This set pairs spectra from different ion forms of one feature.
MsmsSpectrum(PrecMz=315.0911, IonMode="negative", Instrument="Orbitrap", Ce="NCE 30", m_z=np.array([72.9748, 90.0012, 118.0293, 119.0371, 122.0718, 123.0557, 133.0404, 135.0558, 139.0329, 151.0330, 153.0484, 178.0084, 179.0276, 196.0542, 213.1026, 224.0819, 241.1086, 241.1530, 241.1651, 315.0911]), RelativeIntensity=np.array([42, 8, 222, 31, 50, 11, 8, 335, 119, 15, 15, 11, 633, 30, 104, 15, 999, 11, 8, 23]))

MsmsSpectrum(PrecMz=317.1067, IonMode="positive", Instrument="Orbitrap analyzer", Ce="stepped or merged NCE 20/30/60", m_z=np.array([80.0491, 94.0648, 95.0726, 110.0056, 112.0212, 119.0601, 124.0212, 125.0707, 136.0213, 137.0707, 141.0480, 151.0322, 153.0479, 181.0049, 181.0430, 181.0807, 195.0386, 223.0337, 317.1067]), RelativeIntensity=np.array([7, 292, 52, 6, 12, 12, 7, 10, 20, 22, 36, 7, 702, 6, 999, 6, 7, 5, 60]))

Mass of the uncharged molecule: 316.0984 from 315.0911 as [M-H]-; 316.0994 from 317.1067 as [M+H]+.
Formula:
C15H16N4O2S
Main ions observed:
from the [M+H]+ precursor, 181.0430 C8H9N2OS+; 153.0479 C7H9N2S+; 141.0480 C6H9N2S+; 94.0648 C6H8N+
Report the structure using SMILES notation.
Cc1cc(C)nc(SCC(=O)NN=Cc2cccc(O)c2)n1
